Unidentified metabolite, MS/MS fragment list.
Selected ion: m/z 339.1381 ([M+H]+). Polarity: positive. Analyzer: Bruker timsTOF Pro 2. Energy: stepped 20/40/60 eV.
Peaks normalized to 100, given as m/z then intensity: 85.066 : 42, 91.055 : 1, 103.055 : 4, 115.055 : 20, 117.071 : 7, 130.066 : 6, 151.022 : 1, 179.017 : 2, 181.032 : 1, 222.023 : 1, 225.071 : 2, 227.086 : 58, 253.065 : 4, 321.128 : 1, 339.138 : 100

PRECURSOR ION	C16H23N2O4S+
FRAGMENTS	227.086 C10H15N2O2S+; 130.066 C9H8N+; 117.071 C9H9+; 115.055 C9H7+; 85.066 C5H9O+
FORMULA	C16H22N2O4S
NAME	N-methyl-2-[(2S,3R)-3-methyloxolane-2-carbonyl]-1,2,3,4-tetrahydroisoquinoline-5-sulfonamide
SMILES	CNS(=O)(=O)c1cccc2c1CCN(C(=O)C1OCCC1C)C2
